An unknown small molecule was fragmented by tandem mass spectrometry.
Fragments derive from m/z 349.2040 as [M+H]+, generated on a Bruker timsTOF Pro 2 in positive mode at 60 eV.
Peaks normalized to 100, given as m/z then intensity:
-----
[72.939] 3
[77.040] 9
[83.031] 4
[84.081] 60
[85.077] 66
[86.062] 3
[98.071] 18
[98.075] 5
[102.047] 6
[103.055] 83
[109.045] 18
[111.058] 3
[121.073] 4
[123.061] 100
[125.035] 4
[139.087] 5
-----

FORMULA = C18H25FN4O2
SMILES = CC(CC(=O)NC(C)(C)c1noc(CN(C)C)n1)c1ccc(F)cc1
